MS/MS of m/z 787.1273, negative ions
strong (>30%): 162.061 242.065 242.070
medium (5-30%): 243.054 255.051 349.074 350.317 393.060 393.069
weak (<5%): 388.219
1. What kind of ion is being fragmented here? [2M-H]-
2. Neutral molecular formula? C14H19FN2O6S2
3. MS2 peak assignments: 242.065 C11H13FNO2S-
4. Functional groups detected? carboxylic acid; sulfonamide; benzene ring; piperidine; aryl fluoride
5. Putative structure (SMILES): CN(C)S(=O)(=O)C1CCCN(S(=O)(=O)c2cc(F)cc(C(=O)O)c2)C1
6. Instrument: Bruker timsTOF Pro 2
7. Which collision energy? 60 eV
8. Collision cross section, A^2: 269.3
